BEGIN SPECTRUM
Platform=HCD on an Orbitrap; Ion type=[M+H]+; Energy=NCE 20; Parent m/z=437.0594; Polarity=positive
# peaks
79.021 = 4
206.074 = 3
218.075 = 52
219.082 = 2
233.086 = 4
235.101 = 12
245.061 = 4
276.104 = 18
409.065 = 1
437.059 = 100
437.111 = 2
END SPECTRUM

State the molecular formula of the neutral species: C19H18Cl2N4O2S. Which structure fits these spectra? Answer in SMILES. CSc1nnc(CNC(=O)COc2ccc(Cl)cc2Cl)n1-c1cccc(C)c1.
